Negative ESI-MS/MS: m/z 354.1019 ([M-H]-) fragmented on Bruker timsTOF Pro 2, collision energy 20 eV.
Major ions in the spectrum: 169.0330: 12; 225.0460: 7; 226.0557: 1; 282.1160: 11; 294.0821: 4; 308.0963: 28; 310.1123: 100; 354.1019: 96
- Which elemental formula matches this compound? C16H21NO6S
- Elucidated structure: Cc1ccc(S(C)(=O)=O)cc1C(=O)N(CC(=O)O)C1CCOCC1
